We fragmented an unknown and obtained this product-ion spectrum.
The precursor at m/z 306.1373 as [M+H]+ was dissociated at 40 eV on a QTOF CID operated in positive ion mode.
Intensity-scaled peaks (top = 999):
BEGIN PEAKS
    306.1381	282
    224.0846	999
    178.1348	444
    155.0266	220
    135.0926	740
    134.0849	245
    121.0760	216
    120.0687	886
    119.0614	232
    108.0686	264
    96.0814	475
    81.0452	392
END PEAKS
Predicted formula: C16H20ClN3O
Moieties: tertiary amine; benzene ring; piperidine; pyrazole; aryl chloride
Candidate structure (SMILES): Clc1cccc(OCCN2CCCC(c3ccn[nH]3)C2)c1
State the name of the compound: 1-[2-(3-chlorophenoxy)ethyl]-3-(1H-pyrazol-5-yl)piperidine
